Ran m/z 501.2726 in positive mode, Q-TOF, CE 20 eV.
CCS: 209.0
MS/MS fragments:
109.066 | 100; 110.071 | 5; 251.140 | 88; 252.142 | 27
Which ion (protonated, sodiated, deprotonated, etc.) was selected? [2M+H]+
Molecular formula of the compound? C13H18N2O3
SMILES: CCN(C(=O)C1=C(C)CCC1)C1CC(=O)NC1=O
